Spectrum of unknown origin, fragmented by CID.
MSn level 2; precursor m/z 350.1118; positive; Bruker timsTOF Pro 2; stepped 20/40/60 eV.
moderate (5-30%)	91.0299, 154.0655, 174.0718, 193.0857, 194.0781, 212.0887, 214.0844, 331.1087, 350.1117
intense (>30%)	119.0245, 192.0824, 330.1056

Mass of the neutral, [M+H]+ basis: 350.1118 - 1.0073 = 349.1045 Da
Against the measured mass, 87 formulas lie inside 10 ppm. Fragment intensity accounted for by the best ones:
C10H14F3N9S +0.1 ppm, 95%
C12H12FN9O3 -0.5 ppm, 97%
C18H18F2NO2P +0.6 ppm, 95%
C14H15F4N3O3 -1.2 ppm, 94%
C17H14F3N3O2 +2.0 ppm, 97%
Tie-break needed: C17H14F3N3O2 = C12H12FN9O3 on fragment coverage. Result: C17H14F3N3O2 (+2.0 ppm, RDBE 11).
Taking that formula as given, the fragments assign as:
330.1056 C17H14F2N3O2+, loss of hydrogen fluoride (FH)
212.0887 C11H12F2NO+, loss of C6H3FN2O
194.0781 C11H10F2N+, loss of C6H5FN2O2
192.0824 C11H11FNO+, loss of C6H4F2N2O
119.0245 C6H3N2O+, loss of C11H12F3NO
Conclusion: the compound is N#Cc1cc(C(=O)N2CC(O)CC2c2ccccc2C(F)(F)F)c[nH]1, formula C17H14F3N3O2.
